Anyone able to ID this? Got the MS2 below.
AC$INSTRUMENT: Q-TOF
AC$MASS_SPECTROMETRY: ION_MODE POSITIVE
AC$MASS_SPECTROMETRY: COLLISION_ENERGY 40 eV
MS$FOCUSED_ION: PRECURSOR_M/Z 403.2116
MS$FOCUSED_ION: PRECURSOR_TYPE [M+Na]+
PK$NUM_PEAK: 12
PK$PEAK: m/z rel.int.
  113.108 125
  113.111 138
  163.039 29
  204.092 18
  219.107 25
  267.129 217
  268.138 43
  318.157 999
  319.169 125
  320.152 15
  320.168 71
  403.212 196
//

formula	C22H28N4O2
name	N4-[phenyl(pyridin-2-yl)methyl]-N1-(propan-2-yl)piperidine-1,4-dicarboxamide
smiles	CC(C)NC(=O)N1CCC(C(=O)NC(c2ccccc2)c2ccccn2)CC1
